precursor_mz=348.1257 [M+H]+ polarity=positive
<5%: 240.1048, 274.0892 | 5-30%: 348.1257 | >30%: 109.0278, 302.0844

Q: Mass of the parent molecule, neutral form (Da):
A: 347.1191
Q: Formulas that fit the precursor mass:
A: C15H19F2NO6 (+1.1 ppm), C12H24Cl2FN3O3 (+1.6 ppm), C13H21F4NO3S (+1.7 ppm), C18H21NO4S (-2.0 ppm); 39 CHNOPSFCl formulas within 5 ppm
Q: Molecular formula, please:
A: C18H21NO4S
Q: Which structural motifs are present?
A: ester, amide, furan, thiophene
Q: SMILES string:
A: CCOC(=O)c1c(NC(=O)c2ccoc2C)sc2c1CCCCC2
Q: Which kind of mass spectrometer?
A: Orbitrap ID-X
Q: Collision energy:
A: 30% (normalized)
